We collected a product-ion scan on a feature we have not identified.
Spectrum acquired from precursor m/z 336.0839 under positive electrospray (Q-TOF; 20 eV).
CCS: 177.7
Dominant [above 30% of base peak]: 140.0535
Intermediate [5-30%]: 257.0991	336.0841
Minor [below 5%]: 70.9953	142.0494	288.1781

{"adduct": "[M+H]+", "neutral_mass": "335.0762", "fragments": "257.0991 C14H15N3S+; 140.0535 C7H10NS+", "formula": "C15H17N3O2S2", "smiles": "CC(C)c1nc(CN(c2ccc(C#N)cc2)S(C)(=O)=O)cs1"}
